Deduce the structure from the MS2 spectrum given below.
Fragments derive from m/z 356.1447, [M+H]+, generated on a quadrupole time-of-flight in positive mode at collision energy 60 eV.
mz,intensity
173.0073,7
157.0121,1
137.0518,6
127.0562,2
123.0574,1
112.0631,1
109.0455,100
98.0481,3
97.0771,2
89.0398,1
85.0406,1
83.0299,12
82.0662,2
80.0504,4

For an [M+H]+ ion, the uncharged species has mass 356.1447 - 1.0073 = 355.1374 Da.
formula_candidates=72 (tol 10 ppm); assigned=C16H22FN3O3S; error=+2.3 ppm; rdbe=7
Observed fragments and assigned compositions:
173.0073 C7H6FO2S+, loss of C9H17N3O
109.0455 C7H6F+, loss of C9H17N3O3S; fluorobenzyl
98.0481 C4H6N2O+, loss of C12H17FNO2S
Fragment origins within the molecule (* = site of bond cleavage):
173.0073 *S(=O)(=O)c1ccc(C)c(F)c1
109.0455 *c1ccc(C)c(F)c1
98.0481 *NC(=O)N(*)C(C)C
Spectrum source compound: Cc1ccc(S(=O)(=O)N2CCC3C(C2)NC(=O)N3C(C)C)cc1F, C16H22FN3O3S.
